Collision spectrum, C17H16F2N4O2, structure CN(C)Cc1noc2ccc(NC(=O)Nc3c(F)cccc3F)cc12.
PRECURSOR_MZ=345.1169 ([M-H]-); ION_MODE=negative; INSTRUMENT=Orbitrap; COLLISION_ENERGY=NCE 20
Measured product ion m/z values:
128.031 100
132.032 87
190.098 6
268.052 3
345.114 2
